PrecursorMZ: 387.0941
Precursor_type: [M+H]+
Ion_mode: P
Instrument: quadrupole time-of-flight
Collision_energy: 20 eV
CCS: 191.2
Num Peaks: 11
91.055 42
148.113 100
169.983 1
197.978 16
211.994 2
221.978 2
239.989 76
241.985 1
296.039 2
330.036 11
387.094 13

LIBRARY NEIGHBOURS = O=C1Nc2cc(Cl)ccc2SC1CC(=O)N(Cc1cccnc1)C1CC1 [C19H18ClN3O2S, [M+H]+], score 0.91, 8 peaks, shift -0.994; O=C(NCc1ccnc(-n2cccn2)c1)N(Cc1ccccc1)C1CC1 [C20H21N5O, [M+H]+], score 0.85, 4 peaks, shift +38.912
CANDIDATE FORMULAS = C10H11F5N8O3 (-1.6 ppm), C20H19ClN2O2S (+3.2 ppm), C12H20FN2O9P (-5.8 ppm), C18H18F3O4P (-6.9 ppm); 186 CHNOPSFCl formulas within 10 ppm
FORMULA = C20H19ClN2O2S
DIAGNOSTIC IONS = 91.055 = benzyl/tropylium
SMILES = O=C1Nc2cc(Cl)ccc2SC1CC(=O)N(Cc1ccccc1)C1CC1
NAME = N-benzyl-2-(6-chloro-3-oxo-3,4-dihydro-2H-1,4-benzothiazin-2-yl)-N-cyclopropylacetamide
